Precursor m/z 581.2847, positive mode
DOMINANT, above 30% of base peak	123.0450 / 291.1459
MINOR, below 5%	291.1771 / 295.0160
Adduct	[2M+H]+
Formula	C14H18N4O3
Groups	amide; alcohol; pyrrolidine; furan
Smiles	c1(C(=O)N2CCC(O)(Cn3ccnn3)C2)cc(C)oc1C
Name	1-(2,5-dimethylfuran-3-carbonyl)-3-[(1H-1,2,3-triazol-1-yl)methyl]pyrrolidin-3-ol
Instrument	Bruker timsTOF Pro 2
Collision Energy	stepped 20/40/60 eV
Ccs	234.7
